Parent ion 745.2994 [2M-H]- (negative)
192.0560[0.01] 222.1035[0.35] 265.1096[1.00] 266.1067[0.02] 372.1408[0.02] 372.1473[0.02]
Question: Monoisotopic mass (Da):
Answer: 373.1539
Question: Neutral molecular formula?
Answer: C21H19N5O2
Question: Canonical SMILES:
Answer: c1nn(CC)c2nc(-c3ccccc3)cc(C(=O)NCc3ccc(O)nc3)c12
Question: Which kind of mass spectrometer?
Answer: Bruker timsTOF Pro 2
Question: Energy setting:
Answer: 60 eV
Question: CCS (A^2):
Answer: 288.5
